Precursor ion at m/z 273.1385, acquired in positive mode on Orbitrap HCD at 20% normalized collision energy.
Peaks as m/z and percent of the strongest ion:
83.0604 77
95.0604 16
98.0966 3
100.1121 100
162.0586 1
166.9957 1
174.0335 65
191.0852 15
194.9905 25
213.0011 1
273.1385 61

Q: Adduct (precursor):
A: [M+H]+
Q: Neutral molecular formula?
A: C11H20N4O2S
Q: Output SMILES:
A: C(NS(=O)(=O)N1CCCCC1C)c1cn[nH]c1C
